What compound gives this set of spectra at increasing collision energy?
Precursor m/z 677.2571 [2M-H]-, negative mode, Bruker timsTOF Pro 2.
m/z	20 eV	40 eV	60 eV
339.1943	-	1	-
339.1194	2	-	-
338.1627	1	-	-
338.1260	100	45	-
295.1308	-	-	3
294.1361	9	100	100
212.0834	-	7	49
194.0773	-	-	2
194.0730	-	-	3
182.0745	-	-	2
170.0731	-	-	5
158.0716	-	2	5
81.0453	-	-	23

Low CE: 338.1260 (C17H16N5O3-) most intense. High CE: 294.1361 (C16H16N5O-) most intense.
Q: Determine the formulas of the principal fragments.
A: 338.1260 C17H16N5O3-; 294.1361 C16H16N5O-; 212.0834 C12H10N3O-; 81.0453 C4H5N2-
Q: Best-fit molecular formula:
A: C17H17N5O3
Q: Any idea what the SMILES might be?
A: Cc1cnn(CCC(=O)Nc2cccc(-n3ccc(C(=O)O)n3)c2)c1
Q: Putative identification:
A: 1-{3-[3-(4-methyl-1H-pyrazol-1-yl)propanamido]phenyl}-1H-pyrazole-3-carboxylic acid
